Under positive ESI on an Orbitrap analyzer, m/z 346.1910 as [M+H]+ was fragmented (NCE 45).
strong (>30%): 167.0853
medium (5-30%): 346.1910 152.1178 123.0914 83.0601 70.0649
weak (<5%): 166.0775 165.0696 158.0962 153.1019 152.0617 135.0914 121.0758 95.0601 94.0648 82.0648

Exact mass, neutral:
345.1841
Ion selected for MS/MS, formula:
C22H24N3O+
Exercise: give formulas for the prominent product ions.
167.0853 C13H11+; 123.0914 C7H11N2+; 70.0649 C4H8N+
Formula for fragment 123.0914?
C7H11N2+
Which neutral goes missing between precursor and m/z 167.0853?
C9H13N3O
Formula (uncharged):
C22H23N3O
Rings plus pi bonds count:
13
Identify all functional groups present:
amide, benzene ring, imidazole
Assigned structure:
Cc1nccn1CC1CN(C(=O)C(c2ccccc2)c2ccccc2)C1
